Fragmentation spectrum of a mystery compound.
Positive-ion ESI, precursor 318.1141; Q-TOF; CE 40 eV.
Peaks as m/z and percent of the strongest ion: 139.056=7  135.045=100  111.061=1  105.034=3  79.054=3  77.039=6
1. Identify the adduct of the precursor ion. [M+H]+
2. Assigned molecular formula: C17H16FNO4
3. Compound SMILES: c1c(CNC(=O)C(C)Oc2ccccc2F)ccc2c1OCO2
